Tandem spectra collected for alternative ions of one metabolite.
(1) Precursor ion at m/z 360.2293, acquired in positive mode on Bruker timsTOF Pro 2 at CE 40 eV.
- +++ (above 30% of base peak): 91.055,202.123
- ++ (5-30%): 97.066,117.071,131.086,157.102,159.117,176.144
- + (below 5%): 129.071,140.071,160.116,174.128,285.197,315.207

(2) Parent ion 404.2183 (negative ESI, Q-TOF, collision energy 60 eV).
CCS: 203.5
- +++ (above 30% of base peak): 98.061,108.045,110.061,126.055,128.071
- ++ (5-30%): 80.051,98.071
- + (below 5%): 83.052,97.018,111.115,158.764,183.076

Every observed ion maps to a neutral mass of 359.2220 from 360.2293 as [M+H]+; 359.2201 from 404.2183 as [M+HCOO]-.
Formula: C20H29N3O3
Fragments: from the [M+H]+ precursor, 202.123 C13H16NO+; 176.144 C12H18N+; 157.102 C12H13+; 117.071 C9H9+; 91.055 C7H7+
Smiles: C(N)(=O)C1(CNC(=O)N2CCC(Cc3ccccc3)CC2)CCOCC1
Name: 4-benzyl-N-[(4-carbamoyloxan-4-yl)methyl]piperidine-1-carboxamide
